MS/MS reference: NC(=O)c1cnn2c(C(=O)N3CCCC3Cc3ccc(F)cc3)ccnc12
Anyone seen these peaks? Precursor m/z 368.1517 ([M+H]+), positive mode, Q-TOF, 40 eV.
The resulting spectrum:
109.046 9 C7H6F+
135.061 3 C9H8F+
145.028 15
146.036 67
178.103 3 C11H13FN+
186.091 4 C12H12NO+
187.075 14
206.099 14 C12H13FNO+
214.086 6
295.136 3 C17H16FN4+
351.126 100 C19H16FN4O2+
CCS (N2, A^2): 181.2
